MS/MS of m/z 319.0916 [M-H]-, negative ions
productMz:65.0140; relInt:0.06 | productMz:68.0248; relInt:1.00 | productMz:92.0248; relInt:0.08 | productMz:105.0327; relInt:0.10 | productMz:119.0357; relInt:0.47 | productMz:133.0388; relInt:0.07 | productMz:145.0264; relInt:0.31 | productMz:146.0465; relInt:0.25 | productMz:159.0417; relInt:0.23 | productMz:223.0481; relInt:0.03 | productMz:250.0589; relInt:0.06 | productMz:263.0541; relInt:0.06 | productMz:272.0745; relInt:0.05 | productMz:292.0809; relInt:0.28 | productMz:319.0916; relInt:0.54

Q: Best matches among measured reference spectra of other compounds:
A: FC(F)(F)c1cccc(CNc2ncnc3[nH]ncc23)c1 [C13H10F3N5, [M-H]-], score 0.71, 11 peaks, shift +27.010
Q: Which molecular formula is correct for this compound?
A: C14H11F3N6
Q: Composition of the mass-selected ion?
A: C14H10F3N6-
Q: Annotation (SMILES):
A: FC(F)(F)c1cccc(CNc2cc(-n3cncn3)ncn2)c1
Q: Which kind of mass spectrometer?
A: Orbitrap ID-X
Q: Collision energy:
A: NCE 45
